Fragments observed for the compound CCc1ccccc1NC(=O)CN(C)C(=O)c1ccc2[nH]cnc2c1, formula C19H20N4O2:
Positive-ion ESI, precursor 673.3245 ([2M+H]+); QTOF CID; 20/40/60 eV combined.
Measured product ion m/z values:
peaks <- data.frame(m_z = c(145.0397, 188.0828, 216.0767, 311.0942, 337.1648),
  ab = c(732, 78, 999, 24, 346),
  ann = c("C8H5N2O+", "C10H10N3O+", "C11H10N3O2+", NA, "C19H21N4O2+"))
